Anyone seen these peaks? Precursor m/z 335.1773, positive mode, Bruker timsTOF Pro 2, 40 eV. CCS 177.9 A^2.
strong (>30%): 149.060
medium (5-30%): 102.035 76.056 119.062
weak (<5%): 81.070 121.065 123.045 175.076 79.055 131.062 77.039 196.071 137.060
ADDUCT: [M+H]+
FORMULA: C18H23FN2O3
RDBE: 8
SMILES: O=C(NCC1(c2ccc3c(c2)OCCO3)CCCC1)N1CC(F)C1
